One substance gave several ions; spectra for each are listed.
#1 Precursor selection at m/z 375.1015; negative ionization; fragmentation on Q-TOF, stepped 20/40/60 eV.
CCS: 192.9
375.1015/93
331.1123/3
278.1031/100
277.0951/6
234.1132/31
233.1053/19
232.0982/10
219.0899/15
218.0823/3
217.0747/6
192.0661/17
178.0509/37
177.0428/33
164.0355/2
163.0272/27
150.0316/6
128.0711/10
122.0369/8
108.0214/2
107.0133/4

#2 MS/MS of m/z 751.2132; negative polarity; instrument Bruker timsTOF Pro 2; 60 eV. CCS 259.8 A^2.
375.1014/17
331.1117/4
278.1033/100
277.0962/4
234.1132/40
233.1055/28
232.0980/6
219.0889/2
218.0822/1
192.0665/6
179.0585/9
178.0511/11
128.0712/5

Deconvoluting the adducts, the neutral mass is 376.1088 from 375.1015 as [M-H]-, 376.1102 from 751.2132 as [2M-H]-.
1. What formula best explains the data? C18H20N2O5S
2. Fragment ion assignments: from the [M-H]- precursor, 278.1031 C14H16NO5-, 234.1132 C13H16NO3-, 178.0509 C9H8NO3-, 177.0428 C9H7NO3-, 163.0272 C8H5NO3-
3. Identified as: 1-{3-methoxy-4-[(1,3-thiazol-4-yl)methoxy]benzoyl}piperidine-3-carboxylic acid
4. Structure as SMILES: COc1cc(C(=O)N2CCCC(C(=O)O)C2)ccc1OCc1cscn1
